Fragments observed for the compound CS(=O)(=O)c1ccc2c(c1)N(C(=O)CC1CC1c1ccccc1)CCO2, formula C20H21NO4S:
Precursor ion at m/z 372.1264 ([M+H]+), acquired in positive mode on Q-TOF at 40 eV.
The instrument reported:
major, over 30%: 117.070	212.038 | moderate, 5 to 30%: 91.055	115.055	131.086	133.053	135.068	159.081	188.072	198.023	240.033 | minor, up to 5%: 104.050	105.058	119.037	141.071	173.083	215.096	330.117
